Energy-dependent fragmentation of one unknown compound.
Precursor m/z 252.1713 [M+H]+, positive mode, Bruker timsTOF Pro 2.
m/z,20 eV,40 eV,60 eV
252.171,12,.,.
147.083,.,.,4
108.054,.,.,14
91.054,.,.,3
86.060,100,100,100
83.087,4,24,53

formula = C13H21N3O2
smiles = N(C)(C(=O)NC1CCCCC1)c1c(C)noc1C
